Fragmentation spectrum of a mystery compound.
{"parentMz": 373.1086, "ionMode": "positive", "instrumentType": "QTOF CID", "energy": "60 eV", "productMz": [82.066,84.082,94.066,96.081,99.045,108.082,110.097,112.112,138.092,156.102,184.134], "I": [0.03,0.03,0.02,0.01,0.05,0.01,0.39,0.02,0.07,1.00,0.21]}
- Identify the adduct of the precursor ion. [M+H]+
- Which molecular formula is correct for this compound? C17H22Cl2N2O3
- Proposed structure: CCOC(=O)C1CCCN(C(C)C(=O)Nc2cc(Cl)ccc2Cl)C1
